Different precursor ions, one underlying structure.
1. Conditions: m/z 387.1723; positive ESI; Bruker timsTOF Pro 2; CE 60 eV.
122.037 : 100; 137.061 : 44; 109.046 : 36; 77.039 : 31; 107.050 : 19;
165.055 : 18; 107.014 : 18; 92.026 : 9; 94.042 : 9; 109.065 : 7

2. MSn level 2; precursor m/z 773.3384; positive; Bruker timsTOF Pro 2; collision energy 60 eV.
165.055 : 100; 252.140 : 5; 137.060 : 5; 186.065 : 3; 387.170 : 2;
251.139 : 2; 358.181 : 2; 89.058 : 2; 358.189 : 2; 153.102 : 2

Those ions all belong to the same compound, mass 386.1650 from 387.1723 as [M+H]+; 386.1656 from 773.3384 as [2M+H]+.
Q: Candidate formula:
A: C21H23FN2O4
Q: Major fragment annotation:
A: from the [2M+H]+ precursor, 165.055 C9H9O3+
Q: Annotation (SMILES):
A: COc1cc(OC)cc(C(=O)N2CCN(C(=O)Cc3cccc(F)c3)CC2)c1
Q: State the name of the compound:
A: 1-[4-(3,5-dimethoxybenzoyl)piperazin-1-yl]-2-(3-fluorophenyl)ethan-1-one
